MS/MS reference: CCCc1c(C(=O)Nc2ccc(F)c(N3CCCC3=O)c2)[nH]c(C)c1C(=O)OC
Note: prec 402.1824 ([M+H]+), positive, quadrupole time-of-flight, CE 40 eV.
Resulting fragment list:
strong (>30%): 176.071
medium (5-30%): 120.081 195.094
weak (<5%): 148.076 150.092
CCS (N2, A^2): 198.2
